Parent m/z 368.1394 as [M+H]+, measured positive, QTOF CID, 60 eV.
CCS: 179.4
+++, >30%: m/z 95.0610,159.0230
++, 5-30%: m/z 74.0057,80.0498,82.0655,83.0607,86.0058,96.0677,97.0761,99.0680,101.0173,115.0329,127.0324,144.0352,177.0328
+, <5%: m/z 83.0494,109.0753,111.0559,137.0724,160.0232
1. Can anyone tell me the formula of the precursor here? C15H22N5O4S+
2. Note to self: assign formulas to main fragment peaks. 101.0173 C3H5N2S+; 97.0761 C5H9N2+; 95.0610 C5H7N2+; 82.0655 C5H8N+; 80.0498 C5H6N+
3. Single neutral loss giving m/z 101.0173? C12H17N3O4
4. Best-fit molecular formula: C15H21N5O4S
5. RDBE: 8
6. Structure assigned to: N-{[(2R,5S)-5-(3-cyclopropyl-1,2,4-oxadiazol-5-yl)oxolan-2-yl]methyl}-1,2-dimethyl-1H-imidazole-4-sulfonamide
7. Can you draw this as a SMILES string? Cc1nc(S(=O)(=O)NCC2CCC(c3nc(C4CC4)no3)O2)cn1C
